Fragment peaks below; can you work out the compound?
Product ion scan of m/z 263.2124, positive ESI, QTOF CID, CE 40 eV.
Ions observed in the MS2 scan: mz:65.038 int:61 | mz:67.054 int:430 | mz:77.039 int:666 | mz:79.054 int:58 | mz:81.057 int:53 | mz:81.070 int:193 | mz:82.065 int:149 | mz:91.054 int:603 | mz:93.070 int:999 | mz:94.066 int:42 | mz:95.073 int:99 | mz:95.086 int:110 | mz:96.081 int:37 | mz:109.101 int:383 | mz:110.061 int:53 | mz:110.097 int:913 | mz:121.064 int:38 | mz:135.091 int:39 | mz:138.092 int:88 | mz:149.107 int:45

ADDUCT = [M+H]+
PRECURSOR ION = C16H27N2O+
FORMULA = C16H26N2O
RDBE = 5
SMILES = NC1(C(=O)NC2CC3CCCCC32)CC2(CCC2)C1
